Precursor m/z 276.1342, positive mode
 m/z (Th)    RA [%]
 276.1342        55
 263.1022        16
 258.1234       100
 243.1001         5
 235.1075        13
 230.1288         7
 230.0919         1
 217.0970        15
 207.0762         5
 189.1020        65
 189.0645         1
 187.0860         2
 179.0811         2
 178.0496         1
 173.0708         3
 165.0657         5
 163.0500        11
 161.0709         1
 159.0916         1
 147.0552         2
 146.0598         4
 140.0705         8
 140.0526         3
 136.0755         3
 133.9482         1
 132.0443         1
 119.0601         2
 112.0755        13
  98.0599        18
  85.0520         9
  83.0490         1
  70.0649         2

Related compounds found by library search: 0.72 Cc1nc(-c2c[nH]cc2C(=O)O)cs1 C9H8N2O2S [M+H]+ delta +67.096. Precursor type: [M+H]+. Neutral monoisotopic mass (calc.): 275.1270. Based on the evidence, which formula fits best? C14H17N3O3. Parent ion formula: C14H18N3O3+. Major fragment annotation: 258.1234 C14H16N3O2+, 217.0970 C12H13N2O2+, 189.1020 C11H13N2O+, 112.0755 C6H10NO+, 98.0599 C5H8NO+. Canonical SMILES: CNC(=O)c1ccc(C(=O)N2CCOCC23CC3)cn1. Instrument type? Orbitrap ID-X. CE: 30% (normalized).
